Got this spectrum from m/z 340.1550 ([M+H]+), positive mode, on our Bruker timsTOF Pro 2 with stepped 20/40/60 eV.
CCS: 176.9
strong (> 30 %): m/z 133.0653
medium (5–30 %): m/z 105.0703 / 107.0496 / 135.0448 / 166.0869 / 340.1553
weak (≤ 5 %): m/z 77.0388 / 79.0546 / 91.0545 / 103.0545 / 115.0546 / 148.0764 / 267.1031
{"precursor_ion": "C20H22NO4+", "fragments": "166.0869 C9H12NO2+; 135.0448 C8H7O2+; 133.0653 C9H9O+; 115.0546 C9H7+; 107.0496 C7H7O+; 105.0703 C8H9+; 103.0545 C8H7+; 79.0546 C6H7+", "formula": "C20H21NO4", "groups": "carboxylic acid, amide, benzene ring", "smiles": "CN(Cc1ccc(C(=O)O)cc1)C(=O)CC1OCCc2ccccc21"}
